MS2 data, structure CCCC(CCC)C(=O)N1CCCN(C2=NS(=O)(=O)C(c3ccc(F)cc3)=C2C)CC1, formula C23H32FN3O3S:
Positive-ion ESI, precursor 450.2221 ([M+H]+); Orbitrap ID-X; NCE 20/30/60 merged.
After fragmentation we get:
{"masses": [56.0495,57.0697,99.0916,99.1164,127.1113,189.0830,217.1146,228.1132,232.1259,271.1553,281.0765,297.1346,324.1176,450.2204], "heights": [3,66,4,12,4,8,7,2,4,7,3,2,100,19], "ann": ["C3H6N+","C4H9+","C5H11N2+","C7H15+","C8H15O+","C11H10FN2+","","","","","","","C15H19FN3O2S+","C23H33FN3O3S+"]}
